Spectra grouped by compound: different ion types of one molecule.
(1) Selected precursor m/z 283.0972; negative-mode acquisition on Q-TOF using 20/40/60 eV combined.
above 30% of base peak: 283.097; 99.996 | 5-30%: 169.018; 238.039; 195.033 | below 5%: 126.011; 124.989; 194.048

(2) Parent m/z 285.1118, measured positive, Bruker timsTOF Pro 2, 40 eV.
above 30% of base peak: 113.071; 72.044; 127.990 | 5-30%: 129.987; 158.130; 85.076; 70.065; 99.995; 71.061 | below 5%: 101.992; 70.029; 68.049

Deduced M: 284.1045 from 283.0972 as [M-H]-; 284.1045 from 285.1118 as [M+H]+.
Composition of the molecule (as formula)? C12H17ClN4O2. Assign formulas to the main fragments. from the [M-H]- precursor, 238.039 C10H9ClN3O2-, 195.033 C9H8ClN2O-, 169.018 C7H6ClN2O-, 99.996 C4H3ClN-. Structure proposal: CN(C)C(=O)N1CCN(C(=O)c2cc(Cl)c[nH]2)CC1.
